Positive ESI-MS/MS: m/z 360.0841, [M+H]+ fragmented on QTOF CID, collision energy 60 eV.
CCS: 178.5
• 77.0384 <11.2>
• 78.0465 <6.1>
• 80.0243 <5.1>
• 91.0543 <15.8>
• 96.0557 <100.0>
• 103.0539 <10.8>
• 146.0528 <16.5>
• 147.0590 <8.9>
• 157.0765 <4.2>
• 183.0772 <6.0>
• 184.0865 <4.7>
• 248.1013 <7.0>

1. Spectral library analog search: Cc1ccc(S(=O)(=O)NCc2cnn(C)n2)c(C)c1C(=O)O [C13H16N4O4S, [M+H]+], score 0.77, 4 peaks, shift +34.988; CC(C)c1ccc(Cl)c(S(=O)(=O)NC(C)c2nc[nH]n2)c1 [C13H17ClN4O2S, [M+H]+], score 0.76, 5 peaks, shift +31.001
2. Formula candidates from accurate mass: C11H16F3N3O5S (+1.5 ppm), C12H18ClF3N3O2P (-2.5 ppm), C14H15F2N3O4S (+4.7 ppm); 118 CHNOPSFCl formulas within 10 ppm
3. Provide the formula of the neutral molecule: C14H15F2N3O4S
4. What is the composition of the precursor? C14H16F2N3O4S+
5. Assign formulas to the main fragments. 146.0528 C5H6F2N3+; 103.0539 C8H7+; 96.0557 C4H6N3+; 91.0543 C7H7+; 77.0384 C6H5+
6. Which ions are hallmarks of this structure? 91.0543 = benzyl/tropylium; 77.0384 = phenyl
7. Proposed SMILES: CCc1ccc(S(=O)(=O)Nc2ccn(CC(F)F)n2)cc1C(=O)O
8. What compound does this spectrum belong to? 5-{[1-(2,2-difluoroethyl)-1H-pyrazol-3-yl]sulfamoyl}-2-ethylbenzoic acid
